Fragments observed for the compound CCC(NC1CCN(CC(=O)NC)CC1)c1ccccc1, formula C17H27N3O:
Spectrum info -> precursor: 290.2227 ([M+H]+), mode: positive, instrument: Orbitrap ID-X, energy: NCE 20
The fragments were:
strong (>30%): 119.086 [C9H11+] 155.118 [C8H15N2O+] 172.145 [C8H18N3O+] 290.223 [C17H28N3O+]
medium (5-30%): 91.054 [C7H7+] 96.081 [C6H10N+] 101.071 [C4H9N2O+] 121.065
weak (<5%): 115.087 [C5H11N2O+] 194.129 [C10H16N3O+]
